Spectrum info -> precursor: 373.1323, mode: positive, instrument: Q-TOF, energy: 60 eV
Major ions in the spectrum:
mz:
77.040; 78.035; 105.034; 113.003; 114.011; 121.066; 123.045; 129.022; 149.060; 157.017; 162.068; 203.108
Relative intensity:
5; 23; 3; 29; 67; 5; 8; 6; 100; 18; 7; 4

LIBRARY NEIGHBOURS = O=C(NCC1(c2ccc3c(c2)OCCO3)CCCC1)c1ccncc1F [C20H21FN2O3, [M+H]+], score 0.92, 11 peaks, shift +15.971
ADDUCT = [M+H]+
FORMULA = C20H21ClN2O3
DIAGNOSTIC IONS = 77.040 = phenyl
GROUPS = amide; benzene ring; pyridine; aryl chloride
SMILES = C1COc2ccc(C3(CNC(=O)c4ccncc4Cl)CCCC3)cc2O1
